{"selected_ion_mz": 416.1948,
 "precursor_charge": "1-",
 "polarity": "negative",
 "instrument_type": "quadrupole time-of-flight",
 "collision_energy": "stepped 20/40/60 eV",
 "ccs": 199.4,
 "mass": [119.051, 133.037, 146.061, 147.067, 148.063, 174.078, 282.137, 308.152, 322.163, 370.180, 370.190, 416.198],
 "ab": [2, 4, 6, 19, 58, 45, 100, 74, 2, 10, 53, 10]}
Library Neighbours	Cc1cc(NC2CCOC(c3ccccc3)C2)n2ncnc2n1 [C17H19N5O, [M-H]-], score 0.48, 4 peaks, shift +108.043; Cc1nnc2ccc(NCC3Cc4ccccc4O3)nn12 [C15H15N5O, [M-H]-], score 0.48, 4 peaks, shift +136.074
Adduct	[M+HCOO]-
Formula	C19H25N5O3
Fragments	370.190 C19H24N5O3-, 308.152 C17H18N5O-, 282.137 C15H16N5O-, 174.078 C8H8N5-, 148.063 C6H6N5-
Smiles	c1ccc(CCN(C)c2ncnc3c2ncn3C(CO)C(C)O)c(OC)c1
